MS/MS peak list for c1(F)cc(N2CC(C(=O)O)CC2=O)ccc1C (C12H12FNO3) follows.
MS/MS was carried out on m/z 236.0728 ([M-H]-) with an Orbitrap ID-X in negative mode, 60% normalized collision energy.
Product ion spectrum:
质荷比, 相对强度, 归属
41.9981, 0.12, CNO-
44.9978, 0.09, CHO2-
55.0184, 0.25, C3H3O-
67.0184, 0.22, C4H3O-
99.0082, 0.34, C4H3O3-
102.0343, 0.03, C7H4N-
103.0422, 0.03, C7H5N-
104.0500, 0.10, C7H6N-
124.0562, 1.00, C7H7FN-
